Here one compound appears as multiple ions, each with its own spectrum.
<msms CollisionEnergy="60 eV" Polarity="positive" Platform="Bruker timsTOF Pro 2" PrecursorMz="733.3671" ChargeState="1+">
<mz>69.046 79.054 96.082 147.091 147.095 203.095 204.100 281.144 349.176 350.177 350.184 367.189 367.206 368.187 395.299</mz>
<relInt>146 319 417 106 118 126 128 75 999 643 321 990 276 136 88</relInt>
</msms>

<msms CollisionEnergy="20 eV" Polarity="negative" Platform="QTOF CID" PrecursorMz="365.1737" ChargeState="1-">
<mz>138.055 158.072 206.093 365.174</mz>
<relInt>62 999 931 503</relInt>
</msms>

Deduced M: 366.1799 from 733.3671 as [2M+H]+, 366.1810 from 365.1737 as [M-H]-.
Question: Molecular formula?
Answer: C19H22N6O2
Question: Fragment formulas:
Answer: from the [2M+H]+ precursor, 349.176 C19H21N6O+; 147.091 C9H11N2+; 96.082 C6H10N+; 79.054 C6H7+; 69.046 C3H5N2+
Question: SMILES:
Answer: O=C(Cc1ccc(-n2cnnc2)cc1)NC1CC(Cn2cccn2)CC1O
